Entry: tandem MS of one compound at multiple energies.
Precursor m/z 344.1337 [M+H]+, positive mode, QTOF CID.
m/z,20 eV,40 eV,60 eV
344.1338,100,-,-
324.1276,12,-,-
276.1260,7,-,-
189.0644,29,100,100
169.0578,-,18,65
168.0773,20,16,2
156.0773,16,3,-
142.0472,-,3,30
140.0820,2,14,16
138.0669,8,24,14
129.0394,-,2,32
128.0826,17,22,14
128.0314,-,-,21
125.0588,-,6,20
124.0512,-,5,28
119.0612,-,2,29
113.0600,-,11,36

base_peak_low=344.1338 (C14H17F3N5O2+); base_peak_high=189.0644 (C8H8F3N2+)
1. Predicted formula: C14H16F3N5O2
2. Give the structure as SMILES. COc1cc(NC(=O)Cn2nc(C(F)(F)F)c3c2CCC3)nn1C
